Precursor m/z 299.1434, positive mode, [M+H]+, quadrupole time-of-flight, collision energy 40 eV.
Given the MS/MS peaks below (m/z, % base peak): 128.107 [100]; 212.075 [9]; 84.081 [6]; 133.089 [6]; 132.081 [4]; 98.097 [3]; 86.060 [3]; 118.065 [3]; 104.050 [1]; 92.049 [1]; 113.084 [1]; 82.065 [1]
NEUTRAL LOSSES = C4H9NO (morpholine) to 212.075
FORMULA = C14H22N2O3S
SMILES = CC(CN1CCOCC1)Nc1ccccc1S(C)(=O)=O
